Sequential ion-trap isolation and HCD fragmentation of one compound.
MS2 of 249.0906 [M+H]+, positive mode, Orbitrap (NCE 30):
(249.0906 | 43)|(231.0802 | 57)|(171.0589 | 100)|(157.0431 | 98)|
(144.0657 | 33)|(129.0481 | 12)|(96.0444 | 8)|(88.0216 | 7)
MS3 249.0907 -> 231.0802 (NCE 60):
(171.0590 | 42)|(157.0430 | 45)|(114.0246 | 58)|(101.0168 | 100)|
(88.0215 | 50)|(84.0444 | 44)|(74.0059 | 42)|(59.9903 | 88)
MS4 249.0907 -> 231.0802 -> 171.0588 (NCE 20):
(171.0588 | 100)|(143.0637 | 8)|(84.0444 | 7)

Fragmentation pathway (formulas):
C9H17N2O4S+ -(H2O)-> C9H15N2O3S+ -(C2H4O2)-> C7H11N2OS+
{"formula": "C9H16N2O4S", "class": "Organooxygen compounds / Carbohydrates and carbohydrate conjugates", "smiles": "CCNC1=NC2C(OC(CO)C(O)C2O)S1"}
